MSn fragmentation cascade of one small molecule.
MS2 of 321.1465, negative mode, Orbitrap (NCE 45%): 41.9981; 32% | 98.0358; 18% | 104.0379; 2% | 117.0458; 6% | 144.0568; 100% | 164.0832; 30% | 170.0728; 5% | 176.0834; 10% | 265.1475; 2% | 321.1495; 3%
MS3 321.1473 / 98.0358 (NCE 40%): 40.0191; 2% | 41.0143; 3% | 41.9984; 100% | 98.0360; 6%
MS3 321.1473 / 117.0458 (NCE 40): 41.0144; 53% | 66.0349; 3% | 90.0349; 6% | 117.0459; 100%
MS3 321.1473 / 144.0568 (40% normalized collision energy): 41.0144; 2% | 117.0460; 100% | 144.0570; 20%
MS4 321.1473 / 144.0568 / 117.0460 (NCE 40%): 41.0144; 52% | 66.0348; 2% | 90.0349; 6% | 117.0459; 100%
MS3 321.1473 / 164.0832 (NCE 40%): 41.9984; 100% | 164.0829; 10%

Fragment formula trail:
C17H17N6O-, minus C14H13N3 gives C3H4N3O-
C17H17N6O-, minus C9H11N3O gives C8H6N3-, minus CHN gives C7H5N2-
C17H17N6O-, minus C9H7N3 gives C8H10N3O-
ADDUCT: [M-H]-
FORMULA: C17H18N6O
SMILES: O=c1[nH]nc(C2C(C3CC3)CCN2c2ncnc3ccccc23)[nH]1
